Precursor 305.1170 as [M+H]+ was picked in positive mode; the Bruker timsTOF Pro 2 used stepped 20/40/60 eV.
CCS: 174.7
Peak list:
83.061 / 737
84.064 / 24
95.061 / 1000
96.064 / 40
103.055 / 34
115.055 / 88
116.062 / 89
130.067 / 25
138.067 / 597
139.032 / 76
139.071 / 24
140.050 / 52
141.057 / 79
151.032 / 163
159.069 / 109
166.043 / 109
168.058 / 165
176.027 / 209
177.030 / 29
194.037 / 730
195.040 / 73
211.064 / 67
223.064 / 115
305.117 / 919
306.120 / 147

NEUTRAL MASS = 304.1091
FORMULA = C15H17ClN4O
GROUPS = urea, benzene ring, pyrazole, aryl chloride
SMILES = Cc1n[nH]cc1CNC(=O)N1CCc2cc(Cl)ccc2C1
